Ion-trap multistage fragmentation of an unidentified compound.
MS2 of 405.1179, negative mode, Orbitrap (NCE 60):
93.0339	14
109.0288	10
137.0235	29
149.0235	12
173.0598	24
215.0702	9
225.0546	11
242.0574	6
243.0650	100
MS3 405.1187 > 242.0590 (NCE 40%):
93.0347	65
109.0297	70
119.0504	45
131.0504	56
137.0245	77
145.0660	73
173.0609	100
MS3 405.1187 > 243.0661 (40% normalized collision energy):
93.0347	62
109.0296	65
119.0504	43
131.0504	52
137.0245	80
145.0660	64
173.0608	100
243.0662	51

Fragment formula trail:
C20H21O9- -(C6H11O5)-> C14H10O4-
C20H21O9- -(C6H10O5)-> C14H11O4-
1. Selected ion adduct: [M-H]-
2. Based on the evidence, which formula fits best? C20H22O9
3. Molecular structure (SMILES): OCC1OC(Oc2c(O)cc(O)cc2C=Cc2ccc(O)cc2)C(O)C(O)C1O
4. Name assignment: tetrahydroxyl diphenylethylene-2-o-glucoside
